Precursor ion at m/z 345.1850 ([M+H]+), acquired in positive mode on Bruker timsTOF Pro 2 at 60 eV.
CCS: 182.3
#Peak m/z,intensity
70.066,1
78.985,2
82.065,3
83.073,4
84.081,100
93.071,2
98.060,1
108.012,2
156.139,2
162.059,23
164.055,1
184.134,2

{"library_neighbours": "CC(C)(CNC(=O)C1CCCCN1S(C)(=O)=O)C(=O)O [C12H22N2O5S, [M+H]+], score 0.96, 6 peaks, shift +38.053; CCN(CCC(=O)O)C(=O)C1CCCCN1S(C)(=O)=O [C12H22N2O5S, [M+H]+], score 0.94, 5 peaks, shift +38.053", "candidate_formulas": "C16H28N2O4S (+2.2 ppm), C18H29ClO4 (+6.6 ppm), C22H23F3 (+7.4 ppm); 52 CHNOPSFCl formulas within 10 ppm", "formula": "C16H28N2O4S", "precursor_ion": "C16H29N2O4S+", "fragments": "162.059 C6H12NO2S+; 84.081 C5H10N+; 83.073 C5H9N+", "smiles": "C1CC(C2CCN(C(=O)C3CCCCN3S(C)(=O)=O)C2)CCO1"}
